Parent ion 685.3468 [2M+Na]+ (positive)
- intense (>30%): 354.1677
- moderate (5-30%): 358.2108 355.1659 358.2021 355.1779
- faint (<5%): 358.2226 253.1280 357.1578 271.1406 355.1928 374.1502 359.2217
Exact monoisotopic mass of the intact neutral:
331.1784
Write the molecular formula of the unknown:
C19H25NO4
Formula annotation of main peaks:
354.1677 C19H25NNaO4+
Instrument:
Bruker timsTOF Pro 2
CE:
60 eV
CCS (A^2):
267.0
